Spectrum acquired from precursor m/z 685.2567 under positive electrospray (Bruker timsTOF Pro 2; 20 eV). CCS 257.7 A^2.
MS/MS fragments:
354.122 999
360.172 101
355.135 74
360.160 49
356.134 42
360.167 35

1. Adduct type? [2M+Na]+
2. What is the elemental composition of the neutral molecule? C17H18FN3O3
3. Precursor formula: C34H36F2N6NaO6+
